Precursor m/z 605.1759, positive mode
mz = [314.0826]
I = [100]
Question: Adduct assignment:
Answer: [2M+Na]+
Question: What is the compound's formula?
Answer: C15H17NO3S
Question: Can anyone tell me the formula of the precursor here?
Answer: C30H34N2NaO6S2+
Question: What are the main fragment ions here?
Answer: 314.0826 C15H17NNaO3S+
Question: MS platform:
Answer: Bruker timsTOF Pro 2
Question: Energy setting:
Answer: 20 eV
Question: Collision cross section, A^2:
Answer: 234.5
